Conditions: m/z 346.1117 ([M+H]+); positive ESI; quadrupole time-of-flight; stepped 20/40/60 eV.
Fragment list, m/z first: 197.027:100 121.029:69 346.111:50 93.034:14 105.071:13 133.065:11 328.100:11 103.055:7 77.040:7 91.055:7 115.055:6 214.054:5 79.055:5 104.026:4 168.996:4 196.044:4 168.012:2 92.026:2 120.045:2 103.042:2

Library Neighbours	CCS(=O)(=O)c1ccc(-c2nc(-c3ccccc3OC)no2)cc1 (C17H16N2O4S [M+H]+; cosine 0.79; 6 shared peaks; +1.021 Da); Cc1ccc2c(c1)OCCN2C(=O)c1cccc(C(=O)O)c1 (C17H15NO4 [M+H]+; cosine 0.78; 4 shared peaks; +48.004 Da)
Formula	C18H19NO4S
Fragments	197.027 C9H9O3S+, 133.065 C9H9O+, 105.071 C8H9+
Rdbe	10
Smiles	O=S(=O)(CC)c1ccc(C(=O)NC2(c3ccccc3)COC2)cc1
